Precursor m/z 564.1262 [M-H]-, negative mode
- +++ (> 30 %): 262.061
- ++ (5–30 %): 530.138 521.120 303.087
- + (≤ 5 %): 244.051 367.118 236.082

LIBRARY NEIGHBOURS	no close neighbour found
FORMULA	C29H23N7O2S2
PRECURSOR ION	C29H22N7O2S2-
FRAGMENTS	262.061 C15H8N3O2-; 244.051 C15H6N3O-; 236.082 C14H10N3O-
GROUPS	amide; ketone; benzene ring; piperidine; thiophene; imidazole; thiazole
SMILES	O=C(c1ccccc1)c1ccc2nc(NC(=O)c3csc(C4CCN(c5ncnc6ccsc56)CC4)n3)[nH]c2c1
INSTRUMENT	Orbitrap ID-X
COLLISION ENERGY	NCE 45
